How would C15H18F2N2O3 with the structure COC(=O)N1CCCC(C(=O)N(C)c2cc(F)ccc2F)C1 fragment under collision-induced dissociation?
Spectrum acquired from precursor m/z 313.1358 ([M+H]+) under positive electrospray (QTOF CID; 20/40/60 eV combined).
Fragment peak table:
[70.066 <136> [C4H8N+]  142.047 <329> [C7H6F2N+]  142.087 <999> [C7H12NO2+]  170.042 <367> [C8H6F2NO+]  170.082 <428> [C8H12NO3+]  253.115 <108> [C13H15F2N2O+]  281.110 <671> [C14H15F2N2O2+]]
